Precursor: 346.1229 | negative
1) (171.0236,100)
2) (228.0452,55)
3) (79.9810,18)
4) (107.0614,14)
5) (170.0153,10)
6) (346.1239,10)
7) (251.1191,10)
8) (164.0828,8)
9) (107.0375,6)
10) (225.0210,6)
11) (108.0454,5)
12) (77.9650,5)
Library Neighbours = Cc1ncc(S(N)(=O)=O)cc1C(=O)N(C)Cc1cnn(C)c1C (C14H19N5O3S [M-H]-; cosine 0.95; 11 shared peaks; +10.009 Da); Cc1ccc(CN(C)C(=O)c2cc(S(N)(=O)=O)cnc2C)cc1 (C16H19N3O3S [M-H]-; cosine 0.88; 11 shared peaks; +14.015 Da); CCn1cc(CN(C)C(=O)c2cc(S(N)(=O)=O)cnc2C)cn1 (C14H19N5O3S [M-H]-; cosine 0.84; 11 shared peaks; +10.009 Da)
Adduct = [M-H]-
Formula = C17H21N3O3S
Fragments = 251.1191 C16H15N2O-; 225.0210 C8H7N3O3S-; 171.0236 C6H7N2O2S-; 170.0153 C6H6N2O2S-; 79.9810 H2NO2S-; 77.9650 NO2S-
Smiles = c1ccc(CN(C)C(=O)c2cc(S(N)(=O)=O)cnc2C)c(C)c1C
Instrument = Bruker timsTOF Pro 2
Collision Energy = 40 eV
Ccs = 183.1
